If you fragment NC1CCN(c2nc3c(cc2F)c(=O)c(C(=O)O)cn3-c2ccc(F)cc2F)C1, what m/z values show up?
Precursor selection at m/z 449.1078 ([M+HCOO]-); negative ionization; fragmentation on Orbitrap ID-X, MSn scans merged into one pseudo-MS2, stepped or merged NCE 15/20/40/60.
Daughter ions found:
<5% | 207.0353, 255.0365, 276.0568, 339.1050
5-30% | 235.0307, 359.1114 [C18H14F3N4O-], 403.1018 [C19H14F3N4O3-]
>30% | 44.9977 [CHO2-]
